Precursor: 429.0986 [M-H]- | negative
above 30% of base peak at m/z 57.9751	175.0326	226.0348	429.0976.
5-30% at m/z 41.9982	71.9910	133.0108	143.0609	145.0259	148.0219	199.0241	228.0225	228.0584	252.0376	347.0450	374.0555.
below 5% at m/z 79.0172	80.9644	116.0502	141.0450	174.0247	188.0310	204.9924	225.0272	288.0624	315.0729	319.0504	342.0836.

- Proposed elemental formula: C21H17F3N4OS
- Indicative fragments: 41.9982 = cyanate
- Structure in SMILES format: c1(C(=O)NCc2c(-c3ccccc3)nc3sc(CC)nn23)ccc(C(F)(F)F)cc1
- What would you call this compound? N-({2-ETHYL-6-PHENYLIMIDAZO[2,1-B][1,3,4]THIADIAZOL-5-YL}METHYL)-4-(TRIFLUOROMETHYL)BENZAMIDE
- MS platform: Orbitrap ID-X, MSn scans merged into one pseudo-MS2
- Energy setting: stepped or merged NCE 20/30/40/60
